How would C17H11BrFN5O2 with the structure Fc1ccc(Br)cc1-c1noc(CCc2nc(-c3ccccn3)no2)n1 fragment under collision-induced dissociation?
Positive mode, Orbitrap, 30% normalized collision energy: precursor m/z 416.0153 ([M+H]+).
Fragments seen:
[55.0178,6]|[96.0443,3]|[120.0556,100] [C6H6N3+]|[156.0556,2] [C9H6N3+]|[174.0664,22] [C9H8N3O+]|[190.0538,4] [C10H7FN2O+]|[416.0156,4] [C17H12BrFN5O2+]
